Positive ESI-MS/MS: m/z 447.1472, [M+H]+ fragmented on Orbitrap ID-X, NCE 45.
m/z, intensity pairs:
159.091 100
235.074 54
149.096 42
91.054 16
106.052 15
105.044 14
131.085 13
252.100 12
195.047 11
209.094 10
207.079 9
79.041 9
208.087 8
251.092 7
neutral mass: 446.1413
precursor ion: C24H23N4O3S+
fragments: 251.092 C14H11N4O+, 208.087 C13H10N3+, 195.047 C10H11O2S+, 131.085 C10H11+, 91.054 C7H7+, 79.041 C5H5N+
diagnostic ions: 91.054 = benzyl/tropylium
formula: C24H22N4O3S
rdbe: 16
groups: aniline nitrogen, sulfonamide, benzene ring, pyridine
smiles: O=S(=O)(Nc1ccccc1Cc1nc(-c2cccnc2)no1)c1ccc2c(c1)CCCC2
